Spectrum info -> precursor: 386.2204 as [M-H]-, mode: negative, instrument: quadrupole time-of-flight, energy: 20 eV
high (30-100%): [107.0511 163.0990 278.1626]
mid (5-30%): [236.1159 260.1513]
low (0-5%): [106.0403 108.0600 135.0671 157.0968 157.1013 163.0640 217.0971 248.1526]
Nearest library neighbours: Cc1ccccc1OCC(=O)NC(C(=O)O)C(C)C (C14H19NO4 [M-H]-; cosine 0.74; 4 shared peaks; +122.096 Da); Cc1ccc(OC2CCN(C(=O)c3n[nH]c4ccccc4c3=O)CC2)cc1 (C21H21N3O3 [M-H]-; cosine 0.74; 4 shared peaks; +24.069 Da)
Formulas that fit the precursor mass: C20H29N5O3 (+1.6 ppm), C16H33F3N3O2P (+3.7 ppm), C14H30N9O2P (+4.3 ppm), C15H35F2N5S2 (-6.5 ppm), C17H33N5O3S (-7.1 ppm); 44 CHNOPSFCl formulas within 10 ppm
Which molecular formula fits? C20H29N5O3
Which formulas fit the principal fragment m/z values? 278.1626 C13H20N5O2-; 236.1159 C10H14N5O2-; 107.0511 C7H7O-
SMILES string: C(C(O)COc1cccc(C)c1)N(C(=O)NCc1nnc2n1CCC2)C(C)C
